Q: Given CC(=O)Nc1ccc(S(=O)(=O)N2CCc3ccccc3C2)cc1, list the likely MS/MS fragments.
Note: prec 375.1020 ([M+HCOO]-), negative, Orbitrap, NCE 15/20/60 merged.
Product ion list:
Abundant (above 30% of base peak): 133.053	149.048	329.096
Less abundant (5-30%): 122.024
Low abundance (below 5%): 44.998	92.050	94.029	134.024	134.061	136.040	197.015
